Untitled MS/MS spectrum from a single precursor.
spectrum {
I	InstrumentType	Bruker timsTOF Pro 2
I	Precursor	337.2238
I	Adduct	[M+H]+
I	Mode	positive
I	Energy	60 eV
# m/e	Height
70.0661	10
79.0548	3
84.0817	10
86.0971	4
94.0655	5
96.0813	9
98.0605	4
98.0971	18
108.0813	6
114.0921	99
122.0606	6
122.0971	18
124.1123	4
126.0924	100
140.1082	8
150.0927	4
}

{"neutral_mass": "336.2161", "precursor_ion": "C17H29N4O3+", "diagnostic_ions": "84.0817 = tetrahydropyridinium (piperidine type)", "formula": "C17H28N4O3", "rdbe": "6", "smiles": "OC1(Cc2nc(C3CC3)no2)CCCN(CCN2CCOCC2)C1"}
